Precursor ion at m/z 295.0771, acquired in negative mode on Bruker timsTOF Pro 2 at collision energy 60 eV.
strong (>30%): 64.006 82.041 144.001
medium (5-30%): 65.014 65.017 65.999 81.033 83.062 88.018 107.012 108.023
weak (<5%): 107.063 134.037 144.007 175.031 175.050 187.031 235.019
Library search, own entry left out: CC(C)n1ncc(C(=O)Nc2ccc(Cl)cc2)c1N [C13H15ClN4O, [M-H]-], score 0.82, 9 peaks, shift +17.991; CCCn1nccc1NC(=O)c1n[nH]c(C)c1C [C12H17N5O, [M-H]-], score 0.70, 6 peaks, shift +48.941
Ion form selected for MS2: [M-H]-
Provide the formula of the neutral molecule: C13H14ClFN4O
Can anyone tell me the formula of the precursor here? C13H13ClFN4O-
Structure, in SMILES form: CC(C)n1ncc(C(=O)Nc2ccc(F)c(Cl)c2)c1N
